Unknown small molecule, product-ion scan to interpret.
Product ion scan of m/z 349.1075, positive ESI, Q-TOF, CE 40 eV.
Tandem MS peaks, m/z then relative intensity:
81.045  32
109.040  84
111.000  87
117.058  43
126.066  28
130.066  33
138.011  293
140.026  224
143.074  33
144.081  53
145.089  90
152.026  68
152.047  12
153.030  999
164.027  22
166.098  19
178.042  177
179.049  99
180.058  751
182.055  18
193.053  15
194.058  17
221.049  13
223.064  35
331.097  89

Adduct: [M+H]+
Neutral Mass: 348.0989
Precursor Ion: C16H18ClN4O3+
Fragments: 331.097 C16H16ClN4O2+, 180.058 C10H11ClN+, 178.042 C10H9ClN+, 153.030 C6H5N2O3+, 145.089 C10H11N+, 140.026 C7H7ClN+, 138.011 C7H5ClN+, 111.000 C6H4Cl+
Neutral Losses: H2O (water) to 331.097
Formula: C16H17ClN4O3
Rdbe: 10
Groups: carboxylic acid; amide; aniline nitrogen; benzene ring; pyrrolidine; pyrazole; aryl chloride
Smiles: Cn1nc(C(=O)O)cc1C(=O)NC1CCN(c2cccc(Cl)c2)C1
Name: 5-{[1-(3-chlorophenyl)pyrrolidin-3-yl]carbamoyl}-1-methyl-1H-pyrazole-3-carboxylic acid
